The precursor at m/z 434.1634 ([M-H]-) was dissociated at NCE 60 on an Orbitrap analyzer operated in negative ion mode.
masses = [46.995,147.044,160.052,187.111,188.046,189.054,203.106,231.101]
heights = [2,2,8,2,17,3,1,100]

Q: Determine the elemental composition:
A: C22H29NO6S
Q: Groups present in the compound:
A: carboxylic acid; amide; thioether; benzene ring
Q: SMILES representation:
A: CCCCc1cc(=O)oc2c(C)c(OC(C)C(=O)NC(CCSC)C(=O)O)ccc12
Q: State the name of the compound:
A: EiM07-16990
